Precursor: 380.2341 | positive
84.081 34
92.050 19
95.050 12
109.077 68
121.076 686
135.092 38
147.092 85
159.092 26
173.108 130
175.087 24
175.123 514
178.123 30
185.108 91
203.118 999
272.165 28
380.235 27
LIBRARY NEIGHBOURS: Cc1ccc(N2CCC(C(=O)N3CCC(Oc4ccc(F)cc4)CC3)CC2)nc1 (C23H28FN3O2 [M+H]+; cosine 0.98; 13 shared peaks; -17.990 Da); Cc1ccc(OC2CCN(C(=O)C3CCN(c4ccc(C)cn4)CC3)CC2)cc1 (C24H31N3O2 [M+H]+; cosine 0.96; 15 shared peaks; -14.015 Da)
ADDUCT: [M+H]+
NEUTRAL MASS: 379.2260
FORMULA: C23H29N3O2
FRAGMENTS: 203.118 C12H15N2O+, 185.108 C12H13N2+, 175.123 C11H15N2+, 173.108 C11H13N2+, 121.076 C7H9N2+
GROUPS: amide; benzene ring; pyridine; piperidine
SMILES: Cc1ccc(N2CCC(C(=O)N3CCC(Oc4ccccc4)CC3)CC2)nc1
INSTRUMENT: Bruker timsTOF Pro 2
COLLISION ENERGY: 40 eV
CCS: 198.8
